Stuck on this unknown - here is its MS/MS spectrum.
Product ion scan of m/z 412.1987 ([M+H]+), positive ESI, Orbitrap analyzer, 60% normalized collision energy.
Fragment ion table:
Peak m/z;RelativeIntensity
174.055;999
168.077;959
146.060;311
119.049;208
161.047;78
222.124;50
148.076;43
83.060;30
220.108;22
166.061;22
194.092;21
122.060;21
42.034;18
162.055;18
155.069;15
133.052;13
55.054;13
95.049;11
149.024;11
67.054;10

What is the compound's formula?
C21H25N5O4
In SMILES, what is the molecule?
COc1ccc2cc(C(=O)NC3CCN(c4cn(C)c(=O)n(C)c4=O)CC3)[nH]c2c1
